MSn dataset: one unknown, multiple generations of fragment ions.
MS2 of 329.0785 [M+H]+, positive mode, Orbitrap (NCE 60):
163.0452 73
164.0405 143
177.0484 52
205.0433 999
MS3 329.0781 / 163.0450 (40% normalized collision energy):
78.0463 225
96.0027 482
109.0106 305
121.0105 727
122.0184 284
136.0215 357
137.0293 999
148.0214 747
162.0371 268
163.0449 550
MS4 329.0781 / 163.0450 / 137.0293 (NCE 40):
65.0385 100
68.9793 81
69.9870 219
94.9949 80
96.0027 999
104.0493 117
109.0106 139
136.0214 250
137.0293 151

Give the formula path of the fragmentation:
C17H17N2OS2+, minus C8H8NOS gives C9H9NS+, minus C2H2 gives C7H7NS+
Which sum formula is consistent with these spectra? C17H16N2OS2
Structure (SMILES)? Cc1ccc(SCC(=O)Nc2ccc3nc(C)sc3c2)cc1
